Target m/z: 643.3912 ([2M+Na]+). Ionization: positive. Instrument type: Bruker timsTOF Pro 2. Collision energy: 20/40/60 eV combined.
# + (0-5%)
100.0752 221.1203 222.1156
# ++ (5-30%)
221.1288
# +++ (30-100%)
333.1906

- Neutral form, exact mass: 310.2005
- Molecular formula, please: C15H26N4O3
- Main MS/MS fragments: 333.1906 C15H26N4NaO3+
- SMILES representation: C1CN(C(=O)C(NCc2noc(C(C)C)n2)C(C)C)CCO1
